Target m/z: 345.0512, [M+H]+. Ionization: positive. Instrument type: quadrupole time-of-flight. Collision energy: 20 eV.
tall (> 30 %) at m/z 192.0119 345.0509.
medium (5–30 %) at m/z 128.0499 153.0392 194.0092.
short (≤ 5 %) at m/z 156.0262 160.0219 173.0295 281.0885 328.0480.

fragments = 194.0092 C6H6F2NO2S+, 192.0119 C9H6NO2S+, 128.0499 C9H6N+
formula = C17H10F2N2O2S
rdbe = 13
groups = aniline nitrogen, sulfonamide, benzene ring, pyridine, aryl fluoride, alkyne
smiles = C#Cc1cc(F)c(NS(=O)(=O)c2cccc3cccnc23)c(F)c1
